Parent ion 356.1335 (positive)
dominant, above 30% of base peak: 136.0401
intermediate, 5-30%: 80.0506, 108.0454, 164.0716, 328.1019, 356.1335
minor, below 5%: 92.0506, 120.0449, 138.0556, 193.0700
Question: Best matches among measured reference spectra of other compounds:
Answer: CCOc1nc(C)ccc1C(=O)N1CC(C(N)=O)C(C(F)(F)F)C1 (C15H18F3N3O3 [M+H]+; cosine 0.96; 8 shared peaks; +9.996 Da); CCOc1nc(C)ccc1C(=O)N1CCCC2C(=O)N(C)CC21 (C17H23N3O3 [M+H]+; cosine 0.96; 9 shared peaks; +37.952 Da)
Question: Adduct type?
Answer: [M+H]+
Question: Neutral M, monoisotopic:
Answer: 355.1256
Question: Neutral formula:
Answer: C15H16F3N5O2
Question: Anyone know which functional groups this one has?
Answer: amide, pyridine, trifluoromethyl
Question: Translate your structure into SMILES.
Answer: CCOc1nc(C)ccc1C(=O)N1CCn2c(nnc2C(F)(F)F)C1
Question: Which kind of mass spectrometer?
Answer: Bruker timsTOF Pro 2
Question: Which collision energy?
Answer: 20/40/60 eV combined
Question: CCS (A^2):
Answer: 176.2
